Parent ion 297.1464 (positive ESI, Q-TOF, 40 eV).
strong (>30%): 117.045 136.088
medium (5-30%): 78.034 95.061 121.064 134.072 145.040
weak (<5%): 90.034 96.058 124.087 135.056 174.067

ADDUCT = [M+H]+
FORMULA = C15H16N6O
SMILES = N1(C(=O)c2ccc(C#N)c(C)n2)CCCC1c1n[nH]c(C)n1
